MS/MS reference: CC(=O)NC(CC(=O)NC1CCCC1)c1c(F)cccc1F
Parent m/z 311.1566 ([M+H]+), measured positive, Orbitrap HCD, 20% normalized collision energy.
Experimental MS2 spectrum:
{"moz": [311.1571,269.1466,252.1199,226.0679,184.0571,167.0306,142.0465,141.0513,112.0757,110.0965,86.0964,69.0698],
 "rel": [13.9,10.3,10.0,94.5,100.0,18.5,19.7,4.4,6.6,3.4,44.0,10.7],
 "assignment": ["C16H21F2N2O2+","C14H19F2N2O+","C14H16F2NO+","C11H10F2NO2+","C9H8F2NO+","C9H5F2O+","C7H6F2N+","C8H7F2+","C6H10NO+","C7H12N+","C5H12N+","C5H9+"]}
